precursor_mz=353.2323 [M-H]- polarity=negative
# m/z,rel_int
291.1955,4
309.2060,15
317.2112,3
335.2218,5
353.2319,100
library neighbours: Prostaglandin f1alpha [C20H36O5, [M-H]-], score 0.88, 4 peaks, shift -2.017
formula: C20H34O5
fragments: 335.2218 C20H31O4-; 309.2060 C18H29O4-; 291.1955 C18H27O3-
rdbe: 4
name: (Z)-7-[(1R,3R,5S)-3,5-dihydroxy-2-[(E,3S)-3-hydroxyoct-1-enyl]cyclopentyl]hept-5-enoic acid
smiles: CCCCCC(O)C=CC1C(O)CC(O)C1CC=CCCCC(=O)O
reported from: Larix sibirica, Homo sapiens, among others
instrument: Orbitrap ID-X
collision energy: 20% (normalized)
